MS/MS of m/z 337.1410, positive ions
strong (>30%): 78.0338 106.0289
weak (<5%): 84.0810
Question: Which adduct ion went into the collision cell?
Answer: [M+H]+
Question: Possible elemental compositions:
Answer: C17H16N6O2 (+0.7 ppm), C17H24N2OS2 (+2.1 ppm), C11H24ClF3N4S (-7.5 ppm); 63 CHNOPSFCl formulas within 10 ppm
Question: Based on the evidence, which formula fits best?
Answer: C17H16N6O2
Question: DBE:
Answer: 13
Question: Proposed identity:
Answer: 2-{5-[1-(pyridine-3-carbonyl)piperidin-2-yl]-1,2,4-oxadiazol-3-yl}pyrimidine
Question: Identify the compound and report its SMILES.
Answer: O=C(c1cccnc1)N1CCCCC1c1nc(-c2ncccn2)no1
Question: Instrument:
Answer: Bruker timsTOF Pro 2
Question: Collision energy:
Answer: 60 eV
Question: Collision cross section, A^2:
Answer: 177.4
